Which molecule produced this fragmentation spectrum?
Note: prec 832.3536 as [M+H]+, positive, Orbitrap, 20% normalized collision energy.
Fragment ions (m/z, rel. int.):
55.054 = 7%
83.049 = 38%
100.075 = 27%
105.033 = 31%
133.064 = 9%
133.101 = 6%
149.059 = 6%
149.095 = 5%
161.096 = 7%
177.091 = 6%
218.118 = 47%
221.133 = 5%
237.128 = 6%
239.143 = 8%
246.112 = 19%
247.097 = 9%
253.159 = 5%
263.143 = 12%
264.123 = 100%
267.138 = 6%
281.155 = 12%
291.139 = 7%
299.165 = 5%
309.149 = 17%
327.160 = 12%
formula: C45H53NO14
smiles: CC1=C2C(OC(C)=O)C(=O)C3(C)C(O)CC4OCC4(OC(C)=O)C3C(OC(=O)c3ccccc3)C(O)(CC1OC(=O)C(O)C(NC(=O)C(C)=CC)c1ccccc1)C2(C)C
name: Cephalomannine
